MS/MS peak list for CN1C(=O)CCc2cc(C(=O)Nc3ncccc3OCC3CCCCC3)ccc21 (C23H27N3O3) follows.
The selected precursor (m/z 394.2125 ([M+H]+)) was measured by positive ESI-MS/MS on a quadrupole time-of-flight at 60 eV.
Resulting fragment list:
above 30% of base peak: [188.072 [C11H10NO2+]]
5-30%: [117.058 [C8H7N+]	118.065 [C8H8N+]	132.081 [C9H10N+]	142.066 [C10H8N+]	160.076 [C10H10NO+]]
below 5%: [91.054 [C7H7+]	115.055 [C9H7+]	131.073 [C9H9N+]]
CCS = 203.8
